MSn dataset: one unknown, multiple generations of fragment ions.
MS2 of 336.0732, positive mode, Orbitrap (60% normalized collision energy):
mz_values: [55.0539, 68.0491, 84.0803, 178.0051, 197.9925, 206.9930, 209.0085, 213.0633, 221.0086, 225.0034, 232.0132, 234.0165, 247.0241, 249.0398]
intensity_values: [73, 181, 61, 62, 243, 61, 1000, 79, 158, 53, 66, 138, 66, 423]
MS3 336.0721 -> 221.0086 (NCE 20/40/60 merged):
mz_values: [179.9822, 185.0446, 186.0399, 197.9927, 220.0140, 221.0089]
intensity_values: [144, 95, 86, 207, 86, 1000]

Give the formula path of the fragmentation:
C13H14ClF3N3O2+ -(C5H9NO2)-> C8H5ClF3N2+
{"adduct": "[M+H]+", "formula": "C13H13ClF3N3O2", "smiles": "O=C1OCCN1C1CCN(c2ncc(C(F)(F)F)cc2Cl)C1"}
